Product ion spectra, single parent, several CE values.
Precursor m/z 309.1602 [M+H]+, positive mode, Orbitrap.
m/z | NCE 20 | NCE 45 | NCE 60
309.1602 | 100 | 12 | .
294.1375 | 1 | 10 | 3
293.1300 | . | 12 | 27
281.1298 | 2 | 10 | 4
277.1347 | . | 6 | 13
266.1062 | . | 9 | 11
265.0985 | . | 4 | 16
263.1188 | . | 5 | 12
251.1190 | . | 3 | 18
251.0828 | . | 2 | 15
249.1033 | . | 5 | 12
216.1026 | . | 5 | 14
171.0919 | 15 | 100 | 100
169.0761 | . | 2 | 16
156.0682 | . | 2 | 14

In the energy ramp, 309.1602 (C19H21N2O2+) starts as the base peak and 171.0919 (C11H11N2+) ends as it.
1. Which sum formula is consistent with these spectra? C19H20N2O2
2. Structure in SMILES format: COc1ccc(C=C2CCCN=C2c2cccnc2)c(OC)c1
3. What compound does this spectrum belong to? Gts-21
